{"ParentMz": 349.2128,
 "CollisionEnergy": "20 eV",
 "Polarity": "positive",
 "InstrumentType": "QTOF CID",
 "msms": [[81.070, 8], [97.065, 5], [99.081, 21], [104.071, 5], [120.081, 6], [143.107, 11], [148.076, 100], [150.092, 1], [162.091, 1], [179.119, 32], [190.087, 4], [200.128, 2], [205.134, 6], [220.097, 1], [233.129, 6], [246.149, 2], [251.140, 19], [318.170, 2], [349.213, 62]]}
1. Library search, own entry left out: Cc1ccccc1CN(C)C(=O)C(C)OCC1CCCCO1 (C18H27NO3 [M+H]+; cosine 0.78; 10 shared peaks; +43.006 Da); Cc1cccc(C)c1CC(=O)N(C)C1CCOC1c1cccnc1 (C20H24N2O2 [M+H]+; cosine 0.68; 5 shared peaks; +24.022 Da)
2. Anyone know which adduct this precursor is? [M+H]+
3. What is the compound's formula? C19H28N2O4
4. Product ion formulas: 251.140 C13H19N2O3+; 179.119 C10H15N2O+; 148.076 C9H10NO+; 143.107 C8H15O2+; 99.081 C6H11O+
5. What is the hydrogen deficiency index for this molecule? 7
6. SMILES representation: CNC(=O)c1ccc(CN(C)C(=O)C(C)OCC2CCCCO2)cc1
